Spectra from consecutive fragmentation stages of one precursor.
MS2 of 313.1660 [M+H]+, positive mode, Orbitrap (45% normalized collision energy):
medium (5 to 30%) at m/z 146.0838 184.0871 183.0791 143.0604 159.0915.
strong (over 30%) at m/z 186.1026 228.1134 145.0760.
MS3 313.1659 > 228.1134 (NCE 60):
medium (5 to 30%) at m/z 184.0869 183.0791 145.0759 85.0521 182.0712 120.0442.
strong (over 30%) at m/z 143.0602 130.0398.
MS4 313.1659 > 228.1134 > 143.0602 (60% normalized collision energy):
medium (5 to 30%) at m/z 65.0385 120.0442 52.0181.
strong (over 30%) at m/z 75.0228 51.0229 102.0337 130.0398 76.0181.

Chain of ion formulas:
C17H21N4O2+ -(C4H7NO)-> C13H14N3O+ -(C4H7NO)-> C9H7N2+
Question: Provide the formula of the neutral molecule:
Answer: C17H20N4O2
Question: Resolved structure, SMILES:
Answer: Cc1nc2ccccc2nc1N1CCOC(C(=O)NC2CC2)C1
Question: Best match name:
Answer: N-cyclopropyl-4-(3-methylquinoxalin-2-yl)morpholine-2-carboxamide
